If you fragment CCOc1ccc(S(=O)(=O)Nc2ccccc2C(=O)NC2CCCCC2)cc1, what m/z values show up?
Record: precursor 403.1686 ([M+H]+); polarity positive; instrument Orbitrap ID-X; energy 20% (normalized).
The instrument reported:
100.1121 37
119.0604 100
120.0445 5
174.0222 11
185.0270 10
199.0175 6
201.1388 41
218.1418 9
278.0852 21
281.0961 24
304.0643 70
403.1689 21
